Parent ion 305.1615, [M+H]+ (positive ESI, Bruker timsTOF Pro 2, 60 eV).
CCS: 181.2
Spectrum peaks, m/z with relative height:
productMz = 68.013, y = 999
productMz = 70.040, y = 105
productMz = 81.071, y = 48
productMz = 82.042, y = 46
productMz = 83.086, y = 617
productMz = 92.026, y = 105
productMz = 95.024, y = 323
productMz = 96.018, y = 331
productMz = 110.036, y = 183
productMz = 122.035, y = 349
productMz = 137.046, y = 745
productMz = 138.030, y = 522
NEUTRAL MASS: 304.1535
PRECURSOR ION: C15H21N4O3+
FRAGMENTS: 137.046 C5H5N4O+; 95.024 C4H3N2O+; 83.086 C6H11+; 81.071 C6H9+
FORMULA: C15H20N4O3
RDBE: 8
GROUPS: pyrimidine
SMILES: CCC(OC1CCCCC1)c1nc(-c2cc(O)ncn2)no1
